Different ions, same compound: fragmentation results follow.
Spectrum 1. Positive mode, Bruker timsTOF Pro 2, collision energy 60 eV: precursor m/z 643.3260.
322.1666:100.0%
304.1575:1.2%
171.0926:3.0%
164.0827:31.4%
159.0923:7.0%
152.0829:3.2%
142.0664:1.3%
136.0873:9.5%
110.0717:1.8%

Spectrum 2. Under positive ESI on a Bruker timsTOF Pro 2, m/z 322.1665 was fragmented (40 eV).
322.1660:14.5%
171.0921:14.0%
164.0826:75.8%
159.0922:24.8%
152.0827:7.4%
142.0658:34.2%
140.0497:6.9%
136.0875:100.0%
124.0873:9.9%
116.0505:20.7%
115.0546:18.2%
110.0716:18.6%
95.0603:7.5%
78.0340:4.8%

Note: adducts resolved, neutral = 321.1594 from 643.3260 as [2M+H]+, 321.1592 from 322.1665 as [M+H]+.
Question: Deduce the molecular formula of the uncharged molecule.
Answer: C18H19N5O
Question: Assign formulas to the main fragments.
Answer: from the [2M+H]+ precursor, 322.1666 C18H20N5O+; 164.0827 C8H10N3O+; 159.0923 C10H11N2+; 152.0829 C7H10N3O+; 136.0873 C7H10N3+
Question: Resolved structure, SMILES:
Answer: Cc1nnc2n1CC(C(=O)NC1(c3ccc(C#N)cc3)CC1)CC2
Question: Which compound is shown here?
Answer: N-[1-(4-cyanophenyl)cyclopropyl]-3-methyl-5H,6H,7H,8H-[1,2,4]triazolo[4,3-a]pyridine-6-carboxamide
